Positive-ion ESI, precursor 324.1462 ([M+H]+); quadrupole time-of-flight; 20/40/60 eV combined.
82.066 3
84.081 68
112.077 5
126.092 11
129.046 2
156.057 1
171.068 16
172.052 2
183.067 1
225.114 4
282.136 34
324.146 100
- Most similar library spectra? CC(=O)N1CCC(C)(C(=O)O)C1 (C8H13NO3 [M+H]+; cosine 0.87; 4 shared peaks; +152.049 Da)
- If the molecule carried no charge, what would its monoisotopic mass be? 323.1382
- Which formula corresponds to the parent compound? C17H17N5O2
- Fragment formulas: 282.136 C15H16N5O+; 225.114 C13H13N4+; 171.068 C9H7N4+; 126.092 C7H12NO+; 112.077 C6H10NO+; 84.081 C5H10N+; 82.066 C5H8N+
- Structure, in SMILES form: CC(=O)N1CCC(C)(c2nc(-c3ccc4nccnc4c3)no2)C1
